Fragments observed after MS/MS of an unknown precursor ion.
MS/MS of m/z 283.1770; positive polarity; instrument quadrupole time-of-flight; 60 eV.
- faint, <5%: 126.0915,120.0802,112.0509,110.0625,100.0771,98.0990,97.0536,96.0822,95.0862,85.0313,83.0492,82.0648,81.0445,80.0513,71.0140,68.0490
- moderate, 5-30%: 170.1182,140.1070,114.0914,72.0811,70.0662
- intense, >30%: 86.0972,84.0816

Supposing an [M+H]+ ion, M works out to 283.1770 - 1.0073 = 282.1697 Da.
Candidate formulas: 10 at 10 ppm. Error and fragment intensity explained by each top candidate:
C13H22N4O3 +1.9 ppm, 98%
C11H24F2N4S +2.7 ppm, 88%
C11H19FN8 -6.9 ppm, 89%
C11H19FN8 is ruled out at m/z 170.1182, a fragment that C13H22N4O3 explains as C9H16NO2+.
C13H22N4O3 (+1.9 ppm, RDBE 5) gives the best fit to the product ions.
Reading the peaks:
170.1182 C9H16NO2+, loss of C4H7N3O
140.1070 C8H14NO+, loss of C5H9N3O2
114.0914 C6H12NO+, loss of C7H11N3O2
86.0972 C5H12N+, loss of C8H11N3O3
84.0816 C5H10N+, loss of C8H13N3O3
72.0811 C4H10N+, loss of C9H13N3O3
70.0662 C4H8N+, loss of C9H15N3O3
Portions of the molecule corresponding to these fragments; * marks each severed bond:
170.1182 *CN1CC(C)OC2(CCOC2)C1
The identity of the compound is CC1CN(Cc2nc(N(C)C)no2)CC2(CCOC2)O1, formula C13H22N4O3.
